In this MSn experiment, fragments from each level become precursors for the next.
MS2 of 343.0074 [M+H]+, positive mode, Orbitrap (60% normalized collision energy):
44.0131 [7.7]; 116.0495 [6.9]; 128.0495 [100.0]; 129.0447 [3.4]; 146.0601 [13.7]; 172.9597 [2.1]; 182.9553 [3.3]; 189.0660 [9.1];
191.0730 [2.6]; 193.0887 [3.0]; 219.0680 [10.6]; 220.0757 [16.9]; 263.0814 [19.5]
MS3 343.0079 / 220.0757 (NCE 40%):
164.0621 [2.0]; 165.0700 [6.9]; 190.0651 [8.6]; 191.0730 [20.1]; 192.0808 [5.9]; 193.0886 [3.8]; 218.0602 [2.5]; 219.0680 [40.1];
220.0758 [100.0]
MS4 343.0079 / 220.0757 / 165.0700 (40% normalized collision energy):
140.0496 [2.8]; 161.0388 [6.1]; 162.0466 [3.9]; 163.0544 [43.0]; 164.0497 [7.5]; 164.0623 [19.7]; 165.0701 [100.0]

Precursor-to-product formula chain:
C16H12BrN2O2+, minus CH2BrNO gives C15H10NO+, minus C2HNO gives C13H9+
Question: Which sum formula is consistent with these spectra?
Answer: C16H11BrN2O2
Question: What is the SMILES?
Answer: O=C(N)c1cc(Oc2ccc(Br)cc2)nc2ccccc12
Question: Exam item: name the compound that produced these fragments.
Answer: 2-(4-bromophenoxy)quinoline-4-carboxamide
